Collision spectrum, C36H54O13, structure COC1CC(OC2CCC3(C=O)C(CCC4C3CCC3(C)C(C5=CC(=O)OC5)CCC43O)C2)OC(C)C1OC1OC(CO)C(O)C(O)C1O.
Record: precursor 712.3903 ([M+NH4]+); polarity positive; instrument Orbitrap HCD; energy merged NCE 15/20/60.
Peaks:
ProductMz | 389.233 | 371.222 | 353.211 | 335.201 | 325.216 | 275.113 | 257.102 | 145.086 | 125.060 | 113.059 | 97.064 | 97.028 | 95.049 | 85.028 | 79.054 | 71.049 | 69.033 | 67.054
RA | 1.00 | 0.41 | 0.37 | 0.07 | 0.07 | 0.11 | 0.03 | 0.21 | 0.04 | 0.83 | 0.15 | 0.04 | 0.16 | 0.09 | 0.05 | 0.07 | 0.22 | 0.10
ion | C23H33O5+ | C23H31O4+ | C23H29O3+ | C23H27O2+ | C22H29O2+ | C12H19O7+ | C12H17O6+ | C7H13O3+ | C7H9O2+ | C6H9O2+ | C6H9O+ | C5H5O2+ | C6H7O+ | C4H5O2+ | C6H7+ | C4H7O+ | C4H5O+ | C5H7+
